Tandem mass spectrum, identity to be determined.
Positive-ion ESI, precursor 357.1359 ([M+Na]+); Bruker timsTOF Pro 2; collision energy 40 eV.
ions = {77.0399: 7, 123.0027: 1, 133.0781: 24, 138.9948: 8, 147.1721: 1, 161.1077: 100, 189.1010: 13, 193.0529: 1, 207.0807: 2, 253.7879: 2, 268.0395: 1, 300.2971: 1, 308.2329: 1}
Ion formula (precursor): C16H22N4NaO2S+. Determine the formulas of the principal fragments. 161.1077 C10H13N2+; 77.0399 C6H5+. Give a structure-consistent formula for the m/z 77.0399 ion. C6H5+. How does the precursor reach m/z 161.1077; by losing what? C6H9N2NaO2S. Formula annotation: C16H22N4O2S. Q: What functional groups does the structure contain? aniline nitrogen; sulfonamide; benzene ring; pyrazole. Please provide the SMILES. CCN1CCN(S(=O)(=O)c2c(C)nn(C)c2C)c2ccccc21.
